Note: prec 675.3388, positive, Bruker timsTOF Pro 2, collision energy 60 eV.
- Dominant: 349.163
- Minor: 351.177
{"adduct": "[2M+Na]+", "neutral_mass": "326.1743", "formula": "C18H22N4O2"}
